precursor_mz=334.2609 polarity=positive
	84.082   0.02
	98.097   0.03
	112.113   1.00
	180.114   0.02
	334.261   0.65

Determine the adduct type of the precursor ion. [M+H]+
Empirical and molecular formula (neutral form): C18H31N5O
Major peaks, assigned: 112.113 C7H14N+, 98.097 C6H12N+
Structure, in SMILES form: COc1nc(C)nc(N2CCN(CC3CCCCN3C)CC2)c1C
Compound: 4-methoxy-2,5-dimethyl-6-{4-[(1-methylpiperidin-2-yl)methyl]piperazin-1-yl}pyrimidine
Instrument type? Bruker timsTOF Pro 2
Energy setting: stepped 20/40/60 eV
Collision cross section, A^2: 185.7
